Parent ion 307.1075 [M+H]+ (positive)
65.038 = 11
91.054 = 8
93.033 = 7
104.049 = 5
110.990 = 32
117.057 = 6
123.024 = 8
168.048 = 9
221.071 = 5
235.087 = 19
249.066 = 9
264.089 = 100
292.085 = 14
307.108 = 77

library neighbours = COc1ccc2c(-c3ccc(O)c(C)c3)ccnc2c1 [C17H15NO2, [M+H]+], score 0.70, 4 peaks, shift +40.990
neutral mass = 306.1004
candidate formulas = C18H14N2O3 (-0.7 ppm), C12H19ClF4O2 (-2.4 ppm), C12H20Cl2N4O (-3.9 ppm); 25 CHNOPSFCl formulas within 5 ppm
formula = C18H14N2O3
precursor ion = C18H15N2O3+
rdbe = 13
smiles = COc1ccc(-c2nc3c(=O)n(C)c4ccccc4c3o2)cc1
name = 2-(4-methoxyphenyl)-5-methyl[1,3]oxazolo[4,5-c]quinolin-4(5H)-one
instrument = Orbitrap ID-X, MSn scans merged into one pseudo-MS2
collision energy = stepped or merged NCE 20/40/60
